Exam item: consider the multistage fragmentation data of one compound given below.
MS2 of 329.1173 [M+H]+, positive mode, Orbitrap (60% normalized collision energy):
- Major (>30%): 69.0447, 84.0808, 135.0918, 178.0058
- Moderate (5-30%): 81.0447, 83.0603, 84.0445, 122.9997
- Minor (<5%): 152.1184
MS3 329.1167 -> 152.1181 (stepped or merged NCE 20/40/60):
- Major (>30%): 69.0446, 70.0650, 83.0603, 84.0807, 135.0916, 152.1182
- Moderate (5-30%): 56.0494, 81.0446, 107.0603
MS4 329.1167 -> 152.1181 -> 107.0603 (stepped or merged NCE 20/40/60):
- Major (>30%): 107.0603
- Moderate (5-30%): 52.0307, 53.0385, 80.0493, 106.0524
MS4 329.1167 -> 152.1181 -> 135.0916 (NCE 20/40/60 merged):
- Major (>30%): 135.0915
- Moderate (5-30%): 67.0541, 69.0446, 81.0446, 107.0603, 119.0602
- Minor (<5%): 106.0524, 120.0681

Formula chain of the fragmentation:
C17H18ClN4O+ -(C9H4ClNO)-> C8H14N3+ -(C2H7N)-> C6H7N2+
C17H18ClN4O+ -(C9H4ClNO)-> C8H14N3+ -(H3N)-> C8H11N2+
Which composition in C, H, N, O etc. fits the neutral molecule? C17H17ClN4O
What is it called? 5-chloro-2-[2-(1H-imidazol-2-yl)piperidine-1-carbonyl]-1H-indole
Structure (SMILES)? O=C(c1cc2cc(Cl)ccc2[nH]1)N1CCCCC1c1ncc[nH]1
